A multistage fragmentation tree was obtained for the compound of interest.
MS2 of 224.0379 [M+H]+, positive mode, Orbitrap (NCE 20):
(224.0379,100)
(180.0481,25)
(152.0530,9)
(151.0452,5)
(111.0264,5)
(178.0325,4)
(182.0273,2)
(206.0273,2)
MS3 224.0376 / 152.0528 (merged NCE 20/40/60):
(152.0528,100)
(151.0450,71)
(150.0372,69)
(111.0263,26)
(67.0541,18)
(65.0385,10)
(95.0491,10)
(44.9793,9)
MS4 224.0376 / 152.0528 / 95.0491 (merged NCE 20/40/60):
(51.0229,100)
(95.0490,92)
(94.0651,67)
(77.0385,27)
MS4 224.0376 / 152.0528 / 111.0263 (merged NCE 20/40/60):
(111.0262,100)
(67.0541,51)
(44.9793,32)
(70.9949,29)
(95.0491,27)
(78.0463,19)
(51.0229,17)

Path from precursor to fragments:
C10H10NO3S+, minus C2O3 gives C8H10NS+, minus C2H3N gives C6H7S+
- Formula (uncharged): C10H9NO3S
- Can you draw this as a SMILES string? c1(C)oc(C(=O)O)cc1-c1csc(C)n1
